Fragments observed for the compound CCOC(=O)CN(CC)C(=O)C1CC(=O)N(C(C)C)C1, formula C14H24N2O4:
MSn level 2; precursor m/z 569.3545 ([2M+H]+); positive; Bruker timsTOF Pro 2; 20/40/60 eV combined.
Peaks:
strong (>30%): 214.1080 [C10H16NO4+] 285.1810 [C14H25N2O4+]
medium (5-30%): 72.0814 [C4H10N+] 84.0449 [C4H6NO+] 132.1028 [C6H14NO2+]
weak (<5%): 140.0715 [C7H10NO2+] 169.0978 [C8H13N2O2+] 186.1115 [C9H16NO3+] 243.1341 [C11H19N2O4+]
CCS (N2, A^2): 240.2
